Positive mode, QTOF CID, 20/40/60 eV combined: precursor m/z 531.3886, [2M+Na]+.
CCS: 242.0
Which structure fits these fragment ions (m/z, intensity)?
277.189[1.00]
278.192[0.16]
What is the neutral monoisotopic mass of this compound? 254.1994
Neutral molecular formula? C14H26N2O2
